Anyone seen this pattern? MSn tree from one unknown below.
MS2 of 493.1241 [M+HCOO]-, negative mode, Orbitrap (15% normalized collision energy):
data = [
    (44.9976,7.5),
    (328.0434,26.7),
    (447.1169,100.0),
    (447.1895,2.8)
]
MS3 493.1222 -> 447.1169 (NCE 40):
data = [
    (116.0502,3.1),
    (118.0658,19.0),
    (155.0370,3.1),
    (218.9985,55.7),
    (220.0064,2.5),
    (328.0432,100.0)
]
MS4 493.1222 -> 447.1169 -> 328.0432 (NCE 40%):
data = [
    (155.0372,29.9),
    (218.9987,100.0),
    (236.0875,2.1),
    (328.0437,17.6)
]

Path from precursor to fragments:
C26H22FN2O5S- -(CH2O2)-> C25H20FN2O3S-
Formula: C25H21FN2O3S
Smiles: O=C(CS(=O)(=O)c1cn(Cc2ccc(F)cc2)c2ccccc12)N1CCc2ccccc21
